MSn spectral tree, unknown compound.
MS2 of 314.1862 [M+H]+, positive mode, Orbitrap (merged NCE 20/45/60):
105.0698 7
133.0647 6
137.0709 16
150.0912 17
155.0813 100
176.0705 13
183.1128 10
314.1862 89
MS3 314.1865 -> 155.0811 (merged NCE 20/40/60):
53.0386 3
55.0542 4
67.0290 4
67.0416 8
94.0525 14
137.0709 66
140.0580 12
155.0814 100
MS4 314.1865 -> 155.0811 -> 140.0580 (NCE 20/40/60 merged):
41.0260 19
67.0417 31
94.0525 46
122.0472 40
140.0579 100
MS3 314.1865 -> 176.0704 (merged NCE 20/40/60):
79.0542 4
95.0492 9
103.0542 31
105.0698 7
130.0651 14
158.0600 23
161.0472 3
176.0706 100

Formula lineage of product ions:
C18H24N3O2+ -(C8H14N2)-> C10H10NO2+
{"formula": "C18H23N3O2", "smiles": "CCn1nc(C(C)C)cc1C(=O)N1CCc2ccc(O)cc2C1"}
